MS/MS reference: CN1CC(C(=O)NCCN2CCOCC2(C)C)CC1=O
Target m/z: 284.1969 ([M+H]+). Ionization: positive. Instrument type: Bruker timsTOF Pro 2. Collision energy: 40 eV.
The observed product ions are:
98.0604 <233> (C5H8NO+), 116.1072 <23> (C6H14NO+), 126.0553 <999> (C6H8NO2+), 169.0975 <113> (C8H13N2O2+)
Collision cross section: 166.3
